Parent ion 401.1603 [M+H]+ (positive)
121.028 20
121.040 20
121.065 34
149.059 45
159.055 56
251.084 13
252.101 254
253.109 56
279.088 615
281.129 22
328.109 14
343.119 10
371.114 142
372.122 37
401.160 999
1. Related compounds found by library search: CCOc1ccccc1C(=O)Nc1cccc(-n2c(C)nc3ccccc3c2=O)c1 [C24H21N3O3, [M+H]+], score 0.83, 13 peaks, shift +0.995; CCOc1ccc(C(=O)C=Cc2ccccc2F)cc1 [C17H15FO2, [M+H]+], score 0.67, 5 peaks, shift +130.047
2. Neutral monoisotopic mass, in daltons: 400.1535
3. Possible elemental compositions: C15H30ClFN4OS2 (-0.8 ppm), C23H20N4O3 (-1.3 ppm), C14H25F5O7 (+2.4 ppm), C16H17FN10O2 (+2.6 ppm), C23H23ClF2N2 (+3.1 ppm); 66 CHNOPSFCl formulas within 5 ppm
4. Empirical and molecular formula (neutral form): C23H20N4O3
5. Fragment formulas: 372.122 C21H16N4O3+; 371.114 C21H15N4O3+; 279.088 C15H11N4O2+; 253.109 C14H13N4O+; 149.059 C9H9O2+
6. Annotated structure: CCOc1ccccc1C(=O)Nc1ccc(-n2c(C)nc3ncccc3c2=O)cc1
7. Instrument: Orbitrap ID-X
8. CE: merged NCE 20/60
